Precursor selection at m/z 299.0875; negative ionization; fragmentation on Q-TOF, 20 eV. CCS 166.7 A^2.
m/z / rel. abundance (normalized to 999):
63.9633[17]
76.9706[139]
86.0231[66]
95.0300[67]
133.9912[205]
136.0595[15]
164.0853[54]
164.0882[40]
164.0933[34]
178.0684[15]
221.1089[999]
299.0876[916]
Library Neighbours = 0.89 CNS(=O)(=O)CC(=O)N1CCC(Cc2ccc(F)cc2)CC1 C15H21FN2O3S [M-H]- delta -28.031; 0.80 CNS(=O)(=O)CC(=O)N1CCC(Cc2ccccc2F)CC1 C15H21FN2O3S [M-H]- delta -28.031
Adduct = [M-H]-
Neutral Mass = 300.0944
Formula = C13H17FN2O3S
Smiles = CNS(=O)(=O)CC(=O)N1CCCC1c1cccc(F)c1
Name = 2-[2-(3-fluorophenyl)pyrrolidin-1-yl]-N-methyl-2-oxoethane-1-sulfonamide
